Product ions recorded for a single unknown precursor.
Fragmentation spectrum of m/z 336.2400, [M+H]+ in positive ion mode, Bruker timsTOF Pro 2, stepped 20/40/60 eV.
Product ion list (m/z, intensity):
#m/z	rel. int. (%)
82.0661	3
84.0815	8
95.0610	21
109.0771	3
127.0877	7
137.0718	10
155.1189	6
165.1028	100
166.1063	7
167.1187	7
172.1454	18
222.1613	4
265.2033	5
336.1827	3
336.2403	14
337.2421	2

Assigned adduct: [M+H]+. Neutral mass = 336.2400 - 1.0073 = 335.2327 Da.
11 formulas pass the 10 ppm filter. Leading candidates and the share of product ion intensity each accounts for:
C14H30FN5O3 -1.6 ppm, 50%
C17H29N5O2 +1.8 ppm, 95%
C15H34N3O3P -3.1 ppm, 32%
C12H30ClN9 +4.3 ppm, 64%
Evidence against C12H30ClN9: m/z 172.1454 is matched only by C8H18N3O+ from C17H29N5O2.
Most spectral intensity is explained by C17H29N5O2; it sits at +1.8 ppm with RDBE 6.
Peak-by-peak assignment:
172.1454 C8H18N3O+, loss of C9H12N2O
167.1187 C9H15N2O+, loss of C8H15N3O
165.1028 C9H13N2O+, loss of C8H17N3O
137.0718 C7H9N2O+, loss of C10H21N3O
127.0877 C6H11N2O+, loss of C11H19N3O
95.0610 C5H7N2+, loss of C12H23N3O2
84.0815 C5H10N+, loss of C12H20N4O2; tetrahydropyridinium (piperidine type)
Observed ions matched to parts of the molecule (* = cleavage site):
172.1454 *NC1CCN(C(=O)NCC)CC1
167.1187 *C1CCCOC1c1cnn(C)c1
165.1028 *C1CCCOC1c1cnn(C)c1
137.0718 *CCOC(*)c1cnn(C)c1
The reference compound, n1cc(C2OCCCC2NC2CCN(C(=O)NCC)CC2)cn1C, has the formula C17H29N5O2.
